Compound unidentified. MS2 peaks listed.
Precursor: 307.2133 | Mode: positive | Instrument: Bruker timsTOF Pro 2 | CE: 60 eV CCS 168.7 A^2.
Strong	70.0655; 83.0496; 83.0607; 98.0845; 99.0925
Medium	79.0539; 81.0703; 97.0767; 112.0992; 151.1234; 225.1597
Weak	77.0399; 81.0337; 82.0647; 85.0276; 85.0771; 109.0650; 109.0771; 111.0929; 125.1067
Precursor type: [M+H]+. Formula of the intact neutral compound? C16H26N4O2. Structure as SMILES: CN1CCN(C(=O)CCC2CCOC2)CC1c1nccn1C.
